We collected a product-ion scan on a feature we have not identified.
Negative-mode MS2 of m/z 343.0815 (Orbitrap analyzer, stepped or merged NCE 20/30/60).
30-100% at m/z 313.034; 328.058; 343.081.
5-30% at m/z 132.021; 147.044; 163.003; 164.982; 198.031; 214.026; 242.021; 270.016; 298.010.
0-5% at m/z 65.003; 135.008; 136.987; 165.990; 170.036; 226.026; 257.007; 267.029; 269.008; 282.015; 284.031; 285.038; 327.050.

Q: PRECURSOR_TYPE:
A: [M-H]-
Q: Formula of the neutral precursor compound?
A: C18H16O7
Q: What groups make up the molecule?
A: phenol; methoxy; benzene ring
Q: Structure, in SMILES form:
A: c1(=O)cc(-c2ccc(OC)c(OC)c2)oc2cc(O)c(OC)c(O)c12
Q: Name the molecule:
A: Eupatilin
